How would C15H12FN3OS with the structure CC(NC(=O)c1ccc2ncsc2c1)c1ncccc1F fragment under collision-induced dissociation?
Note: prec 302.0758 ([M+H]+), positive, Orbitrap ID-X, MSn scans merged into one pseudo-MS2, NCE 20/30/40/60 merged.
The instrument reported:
46.995 / 2, 51.023 / 5, 62.018 / 10, 63.023 / 23, 64.018 / 3, 76.018 / 6, 90.034 / 26, 96.024 / 3, 106.995 / 20, 114.035 / 4, 124.056 / 34, 132.998 / 3, 134.006 / 60, 152.016 / 11, 162.001 / 100, 162.012 / 22, 179.027 / 3, 302.076 / 7
